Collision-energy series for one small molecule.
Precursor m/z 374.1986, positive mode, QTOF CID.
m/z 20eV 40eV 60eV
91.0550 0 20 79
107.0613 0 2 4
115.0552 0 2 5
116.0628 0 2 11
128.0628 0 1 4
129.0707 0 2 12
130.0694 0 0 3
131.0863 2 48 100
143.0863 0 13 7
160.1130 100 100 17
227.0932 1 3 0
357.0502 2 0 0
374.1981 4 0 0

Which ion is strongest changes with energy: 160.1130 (C11H14N+) at the low end, 131.0863 (C10H11+) at the high end.
ADDUCT	[M+H]+
FRAGMENTS	160.1130 C11H14N+, 143.0863 C11H11+, 131.0863 C10H11+, 129.0707 C10H9+, 116.0628 C9H8+, 91.0550 C7H7+
FORMULA	C22H23N5O
NAME	4,7-dimethyl-1-[(2-phenylpyrrolidin-1-yl)methyl]-4H,5H-[1,2,4]triazolo[4,3-a]quinazolin-5-one
SMILES	C(c1nnc2n(C)c(=O)c3cc(C)ccc3n12)N1CCCC1c1ccccc1
